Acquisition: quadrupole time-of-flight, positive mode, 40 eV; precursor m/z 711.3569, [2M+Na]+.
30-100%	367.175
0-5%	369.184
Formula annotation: C18H24N4O3
Which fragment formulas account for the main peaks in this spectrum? 367.175 C18H24N4NaO3+
IHD? 9
